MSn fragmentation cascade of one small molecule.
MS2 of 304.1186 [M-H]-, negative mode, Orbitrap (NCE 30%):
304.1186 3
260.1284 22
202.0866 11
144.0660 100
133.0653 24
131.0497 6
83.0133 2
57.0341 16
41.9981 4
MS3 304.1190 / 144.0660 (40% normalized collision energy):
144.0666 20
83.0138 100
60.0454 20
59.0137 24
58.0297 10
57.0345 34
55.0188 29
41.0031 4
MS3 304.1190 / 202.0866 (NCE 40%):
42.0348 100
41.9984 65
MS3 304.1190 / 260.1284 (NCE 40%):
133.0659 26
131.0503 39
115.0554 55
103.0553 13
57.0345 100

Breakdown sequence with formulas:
C16H18NO5-, minus C10H8O2 gives C6H10NO3-
C16H18NO5-, minus C4H6O3 gives C12H12NO2-
C16H18NO5-, minus CO2 gives C15H18NO3-
Formula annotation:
C16H19NO5
Which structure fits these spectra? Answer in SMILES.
O=C(O)CC1COCCN1C(=O)C1OCCc2ccccc21
